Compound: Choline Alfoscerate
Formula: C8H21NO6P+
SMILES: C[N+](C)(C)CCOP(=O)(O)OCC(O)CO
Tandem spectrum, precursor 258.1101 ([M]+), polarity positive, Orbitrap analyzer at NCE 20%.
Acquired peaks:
86.0962 3 C5H12N+
104.1067 100 C5H14NO+
124.9996 5 C2H6O4P+
184.0731 5 C5H15NO4P+
258.1095 19 C8H21NO6P+
